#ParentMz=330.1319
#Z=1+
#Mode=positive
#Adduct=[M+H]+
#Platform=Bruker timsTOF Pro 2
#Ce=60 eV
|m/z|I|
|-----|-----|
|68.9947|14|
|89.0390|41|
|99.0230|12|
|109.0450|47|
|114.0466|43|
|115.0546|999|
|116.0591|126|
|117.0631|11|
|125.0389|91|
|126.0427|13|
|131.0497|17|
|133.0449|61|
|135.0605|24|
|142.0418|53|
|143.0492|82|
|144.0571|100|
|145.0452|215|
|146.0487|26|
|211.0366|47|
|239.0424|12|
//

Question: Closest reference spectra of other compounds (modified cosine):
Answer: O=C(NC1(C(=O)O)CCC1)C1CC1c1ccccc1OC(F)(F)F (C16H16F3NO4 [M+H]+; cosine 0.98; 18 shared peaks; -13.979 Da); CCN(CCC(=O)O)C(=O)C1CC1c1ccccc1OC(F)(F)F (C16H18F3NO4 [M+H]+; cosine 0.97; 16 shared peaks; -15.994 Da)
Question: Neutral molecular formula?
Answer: C16H18F3NO3
Question: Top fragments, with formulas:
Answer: 144.0571 C10H8O+, 143.0492 C10H7O+, 142.0418 C10H6O+, 125.0389 C10H5+, 115.0546 C9H7+
Question: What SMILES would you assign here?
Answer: O=C(NCC1CCOC1)C1CC1c1ccccc1OC(F)(F)F
